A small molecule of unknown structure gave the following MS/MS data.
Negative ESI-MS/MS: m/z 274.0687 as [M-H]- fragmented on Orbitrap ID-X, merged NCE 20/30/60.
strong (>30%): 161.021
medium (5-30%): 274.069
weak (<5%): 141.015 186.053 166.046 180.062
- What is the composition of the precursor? C12H11F3NO3-
- Which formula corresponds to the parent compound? C12H12F3NO3
- Which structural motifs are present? carboxylic acid; aniline nitrogen; benzene ring; morpholine; trifluoromethyl
- Give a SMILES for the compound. O=C(O)c1cc(C(F)(F)F)ccc1N1CCOCC1
